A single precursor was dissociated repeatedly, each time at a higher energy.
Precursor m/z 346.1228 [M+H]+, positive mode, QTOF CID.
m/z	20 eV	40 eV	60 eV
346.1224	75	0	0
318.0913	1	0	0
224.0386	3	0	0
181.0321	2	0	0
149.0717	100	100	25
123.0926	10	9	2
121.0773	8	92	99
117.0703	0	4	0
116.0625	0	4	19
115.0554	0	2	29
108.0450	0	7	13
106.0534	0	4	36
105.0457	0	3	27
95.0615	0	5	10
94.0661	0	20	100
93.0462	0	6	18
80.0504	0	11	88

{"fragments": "149.0717 C8H9N2O+, 123.0926 C7H11N2+, 121.0773 C7H9N2+, 116.0625 C9H8+, 115.0554 C9H7+, 106.0534 C6H6N2+, 105.0457 C6H5N2+, 95.0615 C5H7N2+", "formula": "C17H19N3O3S", "smiles": "Cn1cc(C(=O)NCC2CS(=O)(=O)c3ccccc32)c(C2CC2)n1", "name": "3-cyclopropyl-N-[(1,1-dioxo-2,3-dihydro-1lambda6-benzothiophen-3-yl)methyl]-1-methyl-1H-pyrazole-4-carboxamide"}
